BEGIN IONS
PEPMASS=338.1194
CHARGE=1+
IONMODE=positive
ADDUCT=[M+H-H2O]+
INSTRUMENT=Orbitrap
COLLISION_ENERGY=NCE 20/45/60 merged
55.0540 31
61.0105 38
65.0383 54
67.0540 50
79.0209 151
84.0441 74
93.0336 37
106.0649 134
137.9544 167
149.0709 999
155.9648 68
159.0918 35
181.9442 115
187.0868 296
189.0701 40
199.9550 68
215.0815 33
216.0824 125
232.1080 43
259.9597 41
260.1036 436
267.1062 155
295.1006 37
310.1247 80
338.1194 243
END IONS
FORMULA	C20H18FNO4
FRAGMENTS	310.1247 C19H17FNO2+; 295.1006 C18H14FNO2+; 267.1062 C17H14FNO+; 216.0824 C13H11FNO+; 93.0336 C6H5O+; 84.0441 C4H6NO+; 67.0540 C5H7+; 65.0383 C5H5+
RDBE	12
CLASS	Benzenoids > Benzene and substituted derivatives > Biphenyls and derivatives
SMILES	COc1cccc(-c2ccc(NC(=O)C3=C(C(=O)O)CCC3)c(F)c2)c1
NAME	Vidofludimus
